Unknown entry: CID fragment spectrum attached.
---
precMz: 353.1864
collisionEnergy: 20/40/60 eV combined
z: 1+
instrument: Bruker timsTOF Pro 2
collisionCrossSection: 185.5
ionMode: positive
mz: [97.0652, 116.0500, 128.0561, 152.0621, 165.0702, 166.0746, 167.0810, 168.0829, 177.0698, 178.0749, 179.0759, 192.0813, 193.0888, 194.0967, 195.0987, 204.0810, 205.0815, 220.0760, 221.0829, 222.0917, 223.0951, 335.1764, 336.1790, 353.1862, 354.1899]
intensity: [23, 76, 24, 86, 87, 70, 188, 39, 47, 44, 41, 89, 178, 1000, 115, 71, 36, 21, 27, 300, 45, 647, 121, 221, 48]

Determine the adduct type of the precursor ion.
[M+H]+
Give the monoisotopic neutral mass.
352.1787
Which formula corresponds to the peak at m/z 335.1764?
C21H23N2O2+
Based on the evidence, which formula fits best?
C21H24N2O3
Key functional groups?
alcohol, secondary amine, nitrile, benzene ring
Compound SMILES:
C(NCC1(O)CCOCC1)c1cccc(OCc2ccccc2C#N)c1
